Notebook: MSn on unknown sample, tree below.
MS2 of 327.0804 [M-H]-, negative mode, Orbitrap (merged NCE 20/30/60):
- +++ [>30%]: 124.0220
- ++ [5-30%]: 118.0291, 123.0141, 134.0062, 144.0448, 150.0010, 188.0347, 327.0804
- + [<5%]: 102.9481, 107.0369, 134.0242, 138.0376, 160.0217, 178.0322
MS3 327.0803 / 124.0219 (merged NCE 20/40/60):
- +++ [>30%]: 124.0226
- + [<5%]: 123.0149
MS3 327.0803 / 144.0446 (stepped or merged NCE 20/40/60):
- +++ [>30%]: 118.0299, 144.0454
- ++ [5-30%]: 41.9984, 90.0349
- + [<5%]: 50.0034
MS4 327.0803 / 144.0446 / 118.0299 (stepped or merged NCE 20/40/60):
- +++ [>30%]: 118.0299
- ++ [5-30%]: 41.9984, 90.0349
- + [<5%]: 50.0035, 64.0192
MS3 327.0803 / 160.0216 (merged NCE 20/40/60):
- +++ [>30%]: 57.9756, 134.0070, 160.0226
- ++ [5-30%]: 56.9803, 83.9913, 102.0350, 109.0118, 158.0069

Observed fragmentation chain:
C17H15N2O3S-, minus C11H9NO3 gives C6H6NS-
C17H15N2O3S-, minus C8H9NO2S gives C9H6NO-, minus C2H2 gives C7H4NO-
C17H15N2O3S-, minus C8H9NO3 gives C9H6NS-
Question: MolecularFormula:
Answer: C17H16N2O3S
Question: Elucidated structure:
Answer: C1(=O)Nc2ccccc2SC1CC(=O)Nc1ccccc1OC
